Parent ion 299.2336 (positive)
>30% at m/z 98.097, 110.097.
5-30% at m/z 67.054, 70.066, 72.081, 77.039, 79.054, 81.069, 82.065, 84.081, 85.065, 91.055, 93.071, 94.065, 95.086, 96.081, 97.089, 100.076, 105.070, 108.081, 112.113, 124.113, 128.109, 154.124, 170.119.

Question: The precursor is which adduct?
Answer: [M+H]+
Question: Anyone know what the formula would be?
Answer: C16H30N2O3
Question: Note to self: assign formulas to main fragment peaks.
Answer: 110.097 C7H12N+, 98.097 C6H12N+, 96.081 C6H10N+
Question: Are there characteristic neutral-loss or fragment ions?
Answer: 100.076 = methylene-morpholinium
Question: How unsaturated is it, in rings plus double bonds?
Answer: 3
Question: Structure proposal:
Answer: CN1C2(CCC2)COCC1(CO)CNC1COC(C)(C)C1
Question: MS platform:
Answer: Bruker timsTOF Pro 2
Question: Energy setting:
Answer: 60 eV
Question: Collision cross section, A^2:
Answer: 170.6
